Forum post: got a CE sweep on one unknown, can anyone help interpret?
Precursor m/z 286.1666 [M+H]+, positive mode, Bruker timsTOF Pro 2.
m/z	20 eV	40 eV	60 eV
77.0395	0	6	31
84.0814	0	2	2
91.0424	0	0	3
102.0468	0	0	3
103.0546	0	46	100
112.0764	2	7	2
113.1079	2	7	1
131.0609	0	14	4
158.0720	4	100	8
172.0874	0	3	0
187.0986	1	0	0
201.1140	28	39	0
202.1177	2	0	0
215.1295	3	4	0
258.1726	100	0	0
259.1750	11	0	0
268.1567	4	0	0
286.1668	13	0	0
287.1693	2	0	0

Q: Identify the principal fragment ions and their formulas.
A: 258.1726 C14H20N5+; 201.1140 C11H13N4+; 158.0720 C9H8N3+; 77.0395 C6H5+
Q: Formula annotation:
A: C15H19N5O
Q: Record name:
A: 3,3-dimethyl-4-[(1-phenyl-1H-1,2,4-triazol-3-yl)methyl]piperazin-2-one
Q: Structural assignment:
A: CC1(C)C(=O)NCCN1Cc1ncn(-c2ccccc2)n1
